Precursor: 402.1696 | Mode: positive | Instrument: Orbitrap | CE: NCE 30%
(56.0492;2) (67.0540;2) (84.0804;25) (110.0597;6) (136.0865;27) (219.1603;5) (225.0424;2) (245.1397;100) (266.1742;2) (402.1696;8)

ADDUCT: [M+H]+
NEUTRAL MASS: 401.1619
FORMULA: C20H24ClN5O2
FRAGMENTS: 245.1397 C13H17N4O+; 219.1603 C12H19N4+; 136.0865 C7H10N3+; 110.0597 C6H8NO+; 84.0804 C5H10N+
SMILES: COc1ccc(Cl)cc1NC(=O)N1CCC(N(c2ccncn2)C2CC2)CC1
